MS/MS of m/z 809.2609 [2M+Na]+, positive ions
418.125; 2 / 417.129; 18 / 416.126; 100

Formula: C18H23N3O5S
Instrument: Bruker timsTOF Pro 2
Collision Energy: 40 eV
Ccs: 289.5
